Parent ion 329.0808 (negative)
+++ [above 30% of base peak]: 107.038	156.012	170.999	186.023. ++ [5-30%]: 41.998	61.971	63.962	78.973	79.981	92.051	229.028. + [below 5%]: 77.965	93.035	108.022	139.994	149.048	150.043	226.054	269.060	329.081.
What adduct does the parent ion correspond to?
[M-H]-
Neutral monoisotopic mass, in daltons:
330.0886
State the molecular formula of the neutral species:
C13H18N2O6S
Key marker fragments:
41.998 = cyanate
Structure, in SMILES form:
COc1ccc(S(=O)(=O)NC(C)(C)CC(=O)O)cc1C(N)=O
Instrument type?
Orbitrap ID-X, MSn scans merged into one pseudo-MS2
Energy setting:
NCE 20/30/40/60 merged
